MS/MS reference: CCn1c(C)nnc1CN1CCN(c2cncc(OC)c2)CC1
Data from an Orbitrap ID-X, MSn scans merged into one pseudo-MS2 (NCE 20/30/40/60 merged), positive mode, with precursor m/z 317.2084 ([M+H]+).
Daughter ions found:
+++ (30-100%) at m/z 70.065 [C4H8N+]; 206.129 [C11H16N3O+].
++ (5-30%) at m/z 42.034 [C2H4N+]; 108.044 [C6H6NO+]; 126.055; 135.055 [C7H7N2O+]; 163.087 [C9H11N2O+]; 191.105 [C10H13N3O+]; 317.208 [C16H25N6O+].
+ (0-5%) at m/z 93.021 [C5H3NO+].
